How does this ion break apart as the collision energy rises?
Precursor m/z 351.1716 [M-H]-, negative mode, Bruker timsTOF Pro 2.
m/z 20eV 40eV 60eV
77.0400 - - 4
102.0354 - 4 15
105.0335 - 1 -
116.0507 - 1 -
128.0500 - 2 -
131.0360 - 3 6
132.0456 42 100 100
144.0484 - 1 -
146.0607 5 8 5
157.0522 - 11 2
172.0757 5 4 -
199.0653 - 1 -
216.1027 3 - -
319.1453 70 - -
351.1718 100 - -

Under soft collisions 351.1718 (C21H23N2O3-) leads; under hard collisions 132.0456 (C8H6NO-) leads.
Fragments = 319.1453 C20H19N2O2-; 157.0522 C10H7NO-; 132.0456 C8H6NO-; 102.0354 C7H4N-
Formula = C21H24N2O3
Smiles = COCc1ccccc1C(=O)NCC1CC(=O)N(C)C1c1ccccc1
